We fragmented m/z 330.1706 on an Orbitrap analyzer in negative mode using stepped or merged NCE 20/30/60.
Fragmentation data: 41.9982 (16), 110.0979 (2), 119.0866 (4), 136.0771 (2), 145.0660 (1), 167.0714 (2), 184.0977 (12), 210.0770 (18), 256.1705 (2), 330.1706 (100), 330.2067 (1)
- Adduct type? [M-H]-
- Determine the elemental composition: C19H25NO4
- Anyone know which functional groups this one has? carboxylic acid; amide; benzene ring
- Best-matching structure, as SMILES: CCc1ccccc1CC(=O)NC1CCOC2(C1)CC(C(=O)O)C2
